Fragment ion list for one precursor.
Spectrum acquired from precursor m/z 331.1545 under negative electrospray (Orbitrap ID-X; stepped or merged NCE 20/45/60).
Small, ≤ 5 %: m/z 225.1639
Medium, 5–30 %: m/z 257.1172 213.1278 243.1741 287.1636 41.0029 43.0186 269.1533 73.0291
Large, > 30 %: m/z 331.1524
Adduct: [M-H]-
Precursor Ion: C19H23O5-
Formula: C19H24O5
Class: Prenol lipids / Diterpenoids
Name: Gibberellin A4
Smiles: C1C2CCC3C1(CC2=C)C(C(=O)O)C1C32CCC(O)C1(C)C(=O)O2
Reported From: Pisum sativum, Pinus sylvestris and 20 more
